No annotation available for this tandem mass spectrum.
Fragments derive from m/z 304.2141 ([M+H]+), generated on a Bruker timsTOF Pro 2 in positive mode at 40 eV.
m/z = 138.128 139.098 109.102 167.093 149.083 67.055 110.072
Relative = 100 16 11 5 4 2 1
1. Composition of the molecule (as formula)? C16H25N5O
2. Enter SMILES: C1CCC2CCNC(C(=O)Nc3cc4n(n3)CCNC4)C2C1
